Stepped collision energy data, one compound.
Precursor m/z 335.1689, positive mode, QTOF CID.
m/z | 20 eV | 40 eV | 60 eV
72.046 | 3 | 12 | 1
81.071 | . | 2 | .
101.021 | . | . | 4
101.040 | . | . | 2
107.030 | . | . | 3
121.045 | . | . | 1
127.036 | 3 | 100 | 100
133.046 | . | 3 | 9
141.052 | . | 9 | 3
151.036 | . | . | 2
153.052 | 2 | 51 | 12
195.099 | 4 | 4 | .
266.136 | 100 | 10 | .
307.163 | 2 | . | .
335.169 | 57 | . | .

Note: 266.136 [C15H18F2NO+] is the top peak at low CE, replaced by 127.036 [C7H5F2+] once the energy is high.
{"adduct": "[M+H]+", "fragments": "266.136 C15H18F2NO+, 153.052 C9H7F2+, 127.036 C7H5F2+, 72.046 C3H6NO+", "formula": "C17H20F2N4O", "name": "N-{[1-(2,6-difluorophenyl)cyclopentyl]methyl}-3-(1H-1,2,3-triazol-1-yl)propanamide", "smiles": "O=C(CCn1ccnn1)NCC1(c2c(F)cccc2F)CCCC1"}
